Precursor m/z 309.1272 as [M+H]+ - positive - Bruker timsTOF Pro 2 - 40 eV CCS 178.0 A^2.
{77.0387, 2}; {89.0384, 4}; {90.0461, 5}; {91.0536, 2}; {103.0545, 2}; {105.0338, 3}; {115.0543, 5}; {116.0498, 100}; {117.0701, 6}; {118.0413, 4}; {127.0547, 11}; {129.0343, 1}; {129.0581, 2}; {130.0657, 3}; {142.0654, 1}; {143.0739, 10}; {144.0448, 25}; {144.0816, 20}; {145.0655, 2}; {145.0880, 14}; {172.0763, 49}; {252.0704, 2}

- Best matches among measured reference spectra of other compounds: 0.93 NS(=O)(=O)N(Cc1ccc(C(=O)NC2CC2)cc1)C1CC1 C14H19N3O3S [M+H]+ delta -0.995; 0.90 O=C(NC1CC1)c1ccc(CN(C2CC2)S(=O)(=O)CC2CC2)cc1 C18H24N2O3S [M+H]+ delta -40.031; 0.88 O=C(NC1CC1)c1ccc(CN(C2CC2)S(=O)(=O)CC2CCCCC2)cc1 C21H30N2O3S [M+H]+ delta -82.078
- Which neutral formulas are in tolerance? C15H20N2O3S (+1.5 ppm), C7H16F4N6O3 (-6.7 ppm), C15H20F4S (-7.3 ppm); 42 CHNOPSFCl formulas within 10 ppm
- Elemental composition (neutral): C15H20N2O3S
- Annotated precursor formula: C15H21N2O3S+
- For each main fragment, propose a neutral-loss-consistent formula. 172.0763 C11H10NO+, 144.0816 C10H10N+, 144.0448 C9H6NO+, 143.0739 C10H9N+, 127.0547 C10H7+, 116.0498 C8H6N+, 90.0461 C7H6+, 89.0384 C7H5+
- Enter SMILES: O=C(NC1CC1)c1ccc(CN(C2CC2)S(C)(=O)=O)cc1
